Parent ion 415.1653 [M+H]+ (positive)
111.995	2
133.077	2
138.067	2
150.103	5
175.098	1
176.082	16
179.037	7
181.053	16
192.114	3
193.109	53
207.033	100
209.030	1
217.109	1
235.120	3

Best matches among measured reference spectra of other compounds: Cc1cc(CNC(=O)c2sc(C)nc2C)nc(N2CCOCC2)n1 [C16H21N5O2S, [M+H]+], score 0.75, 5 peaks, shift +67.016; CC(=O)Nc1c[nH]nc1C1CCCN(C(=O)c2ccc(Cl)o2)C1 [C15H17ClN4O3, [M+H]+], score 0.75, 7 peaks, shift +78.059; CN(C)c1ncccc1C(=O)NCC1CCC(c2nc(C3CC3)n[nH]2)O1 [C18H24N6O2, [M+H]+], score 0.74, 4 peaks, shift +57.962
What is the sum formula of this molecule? C20H23ClN6O2
Which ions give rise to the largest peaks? 235.120 C11H15N4O2+; 207.033 C10H8ClN2O+; 193.109 C9H13N4O+; 192.114 C10H14N3O+; 181.053 C9H10ClN2+; 179.037 C9H8ClN2+; 176.082 C9H10N3O+; 150.103 C8H12N3+
Anyone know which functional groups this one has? amide, pyridine, piperidine, imidazole, pyrazole, aryl chloride
Molecular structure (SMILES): CCc1nc2ccc(Cl)cn2c1C(=O)N1CCCC(c2n[nH]cc2NC(C)=O)C1
MS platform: Bruker timsTOF Pro 2
CE: 40 eV
CCS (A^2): 188.9
